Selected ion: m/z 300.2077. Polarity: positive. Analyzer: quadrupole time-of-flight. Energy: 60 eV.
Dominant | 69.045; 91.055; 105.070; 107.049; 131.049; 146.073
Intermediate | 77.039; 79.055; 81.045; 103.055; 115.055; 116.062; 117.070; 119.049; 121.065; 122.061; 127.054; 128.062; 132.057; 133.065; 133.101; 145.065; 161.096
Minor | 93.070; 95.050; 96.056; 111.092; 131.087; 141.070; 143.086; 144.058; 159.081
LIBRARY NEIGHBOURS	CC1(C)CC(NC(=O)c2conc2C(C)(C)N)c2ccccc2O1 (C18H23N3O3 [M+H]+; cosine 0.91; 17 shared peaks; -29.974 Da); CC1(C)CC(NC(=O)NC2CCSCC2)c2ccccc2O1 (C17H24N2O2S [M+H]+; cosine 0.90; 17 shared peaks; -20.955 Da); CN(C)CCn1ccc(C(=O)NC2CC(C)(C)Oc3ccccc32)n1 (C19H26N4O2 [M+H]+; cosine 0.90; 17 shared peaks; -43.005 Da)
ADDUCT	[M+H]+
FORMULA	C18H25N3O
FRAGMENTS	133.065 C9H9O+, 131.049 C9H7O+, 119.049 C8H7O+, 107.049 C7H7O+, 105.070 C8H9+, 91.055 C7H7+, 77.039 C6H5+, 69.045 C3H5N2+
RDBE	8
SMILES	CC(C)n1cncc1CNC1CC(C)(C)Oc2ccccc21
